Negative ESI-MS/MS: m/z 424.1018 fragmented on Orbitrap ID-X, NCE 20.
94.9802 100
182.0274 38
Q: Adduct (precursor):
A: [M+Cl]-
Q: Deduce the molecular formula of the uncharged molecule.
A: C18H20FN5O2S
Q: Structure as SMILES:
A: Cc1c(NC(=O)NC(CCO)c2cccs2)nnn1Cc1ccccc1F
